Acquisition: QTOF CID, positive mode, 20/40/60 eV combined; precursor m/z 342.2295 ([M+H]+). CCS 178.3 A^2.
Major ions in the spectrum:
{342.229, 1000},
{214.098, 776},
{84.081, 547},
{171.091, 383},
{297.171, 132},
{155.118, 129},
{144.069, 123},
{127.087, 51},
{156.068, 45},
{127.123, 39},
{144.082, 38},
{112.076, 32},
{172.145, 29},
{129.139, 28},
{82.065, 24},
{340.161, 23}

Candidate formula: C19H27N5O
Which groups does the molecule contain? tertiary amine; urea; benzene ring; piperidine; imidazole
Annotated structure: CC(NC(=O)N1CCCC(N(C)C)C1)c1cccc(-n2ccnc2)c1
Give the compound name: 3-(dimethylamino)-N-{1-[3-(1H-imidazol-1-yl)phenyl]ethyl}piperidine-1-carboxamide
